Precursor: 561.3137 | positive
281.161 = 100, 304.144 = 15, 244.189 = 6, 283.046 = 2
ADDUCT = [2M+H]+
FORMULA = C13H20N4O3
INSTRUMENT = Bruker timsTOF Pro 2
COLLISION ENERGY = 20 eV
CCS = 226.2
